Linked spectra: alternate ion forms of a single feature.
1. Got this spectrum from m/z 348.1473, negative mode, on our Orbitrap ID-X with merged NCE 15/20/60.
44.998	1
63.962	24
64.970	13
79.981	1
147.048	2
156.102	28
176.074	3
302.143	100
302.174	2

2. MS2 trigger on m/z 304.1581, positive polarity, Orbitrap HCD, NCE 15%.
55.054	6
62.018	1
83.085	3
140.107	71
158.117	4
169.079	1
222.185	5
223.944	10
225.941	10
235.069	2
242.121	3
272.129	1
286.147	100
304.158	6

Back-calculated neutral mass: 303.1491 from 348.1473 as [M+HCOO]-; 303.1508 from 304.1581 as [M+H]+.
1. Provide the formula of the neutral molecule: C14H25NO4S
2. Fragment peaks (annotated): from the [M+HCOO]- precursor, 302.143 C14H24NO4S-; 176.074 C7H14NO2S-; 156.102 C8H14NO2-; 64.970 HO2S-; 63.962 O2S-
3. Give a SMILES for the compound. O=C(O)CCC1CCCN(S(=O)(=O)CCC2CCC2)C1
